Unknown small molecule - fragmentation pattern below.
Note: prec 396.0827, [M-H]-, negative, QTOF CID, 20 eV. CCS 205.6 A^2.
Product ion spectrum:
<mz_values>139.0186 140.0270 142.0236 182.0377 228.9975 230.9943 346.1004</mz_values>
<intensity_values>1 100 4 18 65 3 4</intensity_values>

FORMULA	C22H20ClNO2S
SMILES	Cc1cc(Cl)ccc1NC(=O)CS(=O)C(c1ccccc1)c1ccccc1
